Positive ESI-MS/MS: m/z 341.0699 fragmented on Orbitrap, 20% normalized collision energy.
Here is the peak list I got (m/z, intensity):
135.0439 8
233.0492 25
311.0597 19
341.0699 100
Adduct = [M+H]+
Candidate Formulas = C16H12N4O3S (-1.1 ppm), C10H15Cl2FN6O2 (+2.5 ppm), C18H13ClN2O3 (+3.4 ppm), C17H13N2O4P (+3.9 ppm), C12H21Cl2F3OS (-4.7 ppm); 55 CHNOPSFCl formulas within 5 ppm
Formula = C16H12N4O3S
Fragments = 311.0597 C15H11N4O2S+; 233.0492 C10H9N4OS+; 135.0439 C8H7O2+
Groups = benzene ring, furan
Name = 6-(2,3-dihydro-1,4-benzodioxin-2-yl)-3-(2-methyl-3-furyl)[1,2,4]triazolo[3,4-b][1,3,4]thiadiazole
Smiles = Cc1occc1-c1nnc2sc(C3COc4ccccc4O3)nn12
